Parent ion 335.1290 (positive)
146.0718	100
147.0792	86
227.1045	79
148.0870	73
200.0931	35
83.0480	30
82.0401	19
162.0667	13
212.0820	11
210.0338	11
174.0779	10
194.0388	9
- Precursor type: [M+H]+
- Possible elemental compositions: C22H14N4 (-0.4 ppm), C14H18N6O2S (+1.6 ppm), C19H15FN4O (-3.8 ppm), C21H19ClN2 (-5.8 ppm), C11H24FO8P (+7.3 ppm); 73 CHNOPSFCl formulas within 10 ppm
- Give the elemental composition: C14H18N6O2S
- What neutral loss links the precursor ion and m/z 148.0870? C6H9N3O2S
- Structure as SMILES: Cc1nn(C)c2ncc(S(=O)(=O)Nc3ccnn3C(C)C)cc12
- MS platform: Bruker timsTOF Pro 2
- CE: 40 eV
- CCS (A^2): 181.1
